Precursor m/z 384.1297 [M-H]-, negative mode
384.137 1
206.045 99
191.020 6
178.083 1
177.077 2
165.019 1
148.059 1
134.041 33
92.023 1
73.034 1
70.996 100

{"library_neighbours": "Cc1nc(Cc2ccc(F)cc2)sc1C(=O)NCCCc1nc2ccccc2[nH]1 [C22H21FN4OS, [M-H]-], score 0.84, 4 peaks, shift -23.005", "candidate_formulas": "C19H20FN5OS (-0.7 ppm), C8H20ClF4N9O2 (+1.3 ppm), C21H21ClFN3O (+3.3 ppm), C12H24ClF4N3O4 (-5.6 ppm); 106 CHNOPSFCl formulas within 10 ppm", "formula": "C19H20FN5OS", "fragments": "206.045 C11H9FNS-; 191.020 C10H6FNS-", "rdbe": "12", "smiles": "Cc1nc(Cc2ccc(F)cc2)sc1C(=O)NCc1ccnc(N(C)C)n1", "instrument": "Bruker timsTOF Pro 2", "collision_energy": "40 eV", "ccs": "205.7"}
